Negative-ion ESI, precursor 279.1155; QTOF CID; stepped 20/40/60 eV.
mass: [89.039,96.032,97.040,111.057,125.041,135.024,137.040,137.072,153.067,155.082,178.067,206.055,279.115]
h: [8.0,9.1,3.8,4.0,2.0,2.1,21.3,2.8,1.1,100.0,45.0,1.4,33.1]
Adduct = [M-H]-
Formula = C14H17FN2O3
Groups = alcohol, urea, benzene ring, furan, aryl fluoride
Smiles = CC(O)CNC(=O)NC(C)c1cc2cccc(F)c2o1
